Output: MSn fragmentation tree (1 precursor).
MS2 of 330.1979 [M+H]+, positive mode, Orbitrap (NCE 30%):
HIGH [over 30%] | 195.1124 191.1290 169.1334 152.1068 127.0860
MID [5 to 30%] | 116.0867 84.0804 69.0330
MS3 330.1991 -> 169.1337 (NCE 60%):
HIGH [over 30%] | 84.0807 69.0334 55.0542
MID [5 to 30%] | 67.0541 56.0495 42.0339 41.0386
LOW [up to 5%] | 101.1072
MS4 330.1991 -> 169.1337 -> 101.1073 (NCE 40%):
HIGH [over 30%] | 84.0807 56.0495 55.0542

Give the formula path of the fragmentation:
C16H26F2N3O2+ -(C7H9F2NO)-> C9H17N2O+ -(C4H4O)-> C5H13N2+
formula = C16H25F2N3O2
smiles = O=C(NC1CCN(C(=O)C2CC2)CC1)NC1CCC(F)(F)CC1
